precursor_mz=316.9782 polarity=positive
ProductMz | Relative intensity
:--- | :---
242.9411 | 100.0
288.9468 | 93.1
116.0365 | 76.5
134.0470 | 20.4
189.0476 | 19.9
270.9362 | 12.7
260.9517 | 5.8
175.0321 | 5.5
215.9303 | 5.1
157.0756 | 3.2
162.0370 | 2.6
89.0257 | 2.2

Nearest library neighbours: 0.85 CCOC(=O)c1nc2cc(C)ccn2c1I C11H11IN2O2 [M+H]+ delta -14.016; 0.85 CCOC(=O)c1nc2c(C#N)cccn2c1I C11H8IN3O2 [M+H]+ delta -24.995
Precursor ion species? [M+H]+
State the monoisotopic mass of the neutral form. 315.9709
Formula: C10H9IN2O2
Q: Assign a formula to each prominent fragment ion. 288.9468 C8H6IN2O2+; 270.9362 C8H4IN2O+; 242.9411 C7H4IN2+; 134.0470 C7H6N2O+; 116.0365 C7H4N2+
Structure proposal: CCOC(=O)c1cccn2c(I)cnc12
Instrument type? Orbitrap ID-X
Which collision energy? 60% (normalized)
